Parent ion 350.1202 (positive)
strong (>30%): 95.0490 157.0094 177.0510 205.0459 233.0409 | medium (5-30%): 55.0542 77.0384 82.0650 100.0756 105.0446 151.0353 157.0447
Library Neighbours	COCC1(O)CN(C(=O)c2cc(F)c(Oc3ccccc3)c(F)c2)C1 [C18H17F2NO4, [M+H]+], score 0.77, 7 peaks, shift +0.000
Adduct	[M+H]+
Candidate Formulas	C18H17F2NO4 (+1.0 ppm), C12H23Cl2F2N3O2 (-1.8 ppm), C13H21ClFN5OS (-2.9 ppm), C15H25Cl2N3S (-4.9 ppm); 43 CHNOPSFCl formulas within 5 ppm
Formula	C18H17F2NO4
Groups	amide, alcohol, benzene ring, pyrrolidine, aryl fluoride
Smiles	O=C(c1cc(F)c(Oc2ccccc2)c(F)c1)N1CC(O)CC1CO
Instrument	Orbitrap ID-X
Collision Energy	NCE 60%
